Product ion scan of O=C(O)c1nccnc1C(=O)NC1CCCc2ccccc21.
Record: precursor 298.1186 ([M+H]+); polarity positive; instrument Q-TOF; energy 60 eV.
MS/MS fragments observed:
81.045: 23 = C4H5N2+
91.054: 100 = C7H7+
96.056: 4 = C4H6N3+
103.055: 5 = C8H7+
115.054: 17 = C9H7+
116.063: 27 = C9H8+
124.051: 17 = C5H6N3O+
128.063: 7 = C10H8+
129.070: 16 = C10H9+
129.079: 2
131.086: 41 = C10H11+
146.096: 8 = C10H12N+
CCS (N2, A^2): 167.8
